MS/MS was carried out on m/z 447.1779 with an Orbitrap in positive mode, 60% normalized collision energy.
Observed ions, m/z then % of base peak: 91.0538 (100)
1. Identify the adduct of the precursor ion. [M+H]+
2. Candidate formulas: C23H22N6O4 (+0.8 ppm), C18H31ClF3N2O3P (-1.5 ppm), C26H21F3N4 (-2.7 ppm), C18H32ClFO9 (-2.8 ppm), C20H28F2N2O5S (+4.3 ppm); 111 CHNOPSFCl formulas within 5 ppm
3. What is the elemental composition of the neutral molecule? C23H22N6O4
4. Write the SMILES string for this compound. Nc1c(Cc2c(N)n(Cc3ccccc3)c(=O)[nH]c2=O)c(=O)[nH]c(=O)n1Cc1ccccc1
